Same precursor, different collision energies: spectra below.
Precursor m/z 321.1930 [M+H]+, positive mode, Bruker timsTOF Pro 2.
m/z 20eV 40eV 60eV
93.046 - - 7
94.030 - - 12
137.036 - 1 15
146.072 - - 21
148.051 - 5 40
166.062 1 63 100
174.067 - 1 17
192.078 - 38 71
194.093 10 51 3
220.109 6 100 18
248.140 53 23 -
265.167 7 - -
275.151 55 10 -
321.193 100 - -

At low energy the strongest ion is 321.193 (C16H25N4O3+), but at high energy 166.062 (C7H8N3O2+) outgrows it.
1. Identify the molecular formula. C16H24N4O3
2. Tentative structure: CCOC(=O)c1cnc(N2CCC(NC(=O)CC)CC2)nc1C
